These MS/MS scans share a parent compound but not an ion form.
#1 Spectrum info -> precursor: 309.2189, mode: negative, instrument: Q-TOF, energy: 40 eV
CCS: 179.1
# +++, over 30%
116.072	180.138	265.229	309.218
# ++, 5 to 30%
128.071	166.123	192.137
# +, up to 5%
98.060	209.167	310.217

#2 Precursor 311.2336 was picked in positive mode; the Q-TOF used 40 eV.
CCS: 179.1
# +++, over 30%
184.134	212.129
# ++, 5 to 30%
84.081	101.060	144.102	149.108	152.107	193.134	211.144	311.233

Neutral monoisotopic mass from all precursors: 310.2262 from 309.2189 as [M-H]-, 310.2263 from 311.2336 as [M+H]+.
formula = C17H30N2O3
fragments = from the [M-H]- precursor, 265.229 C16H29N2O-, 180.138 C11H18NO-, 166.123 C10H16NO-, 128.071 C6H10NO2-, 116.072 C5H10NO2-
smiles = O=C(O)CCCCN1CCCC(C(=O)NC2CCCCC2)C1
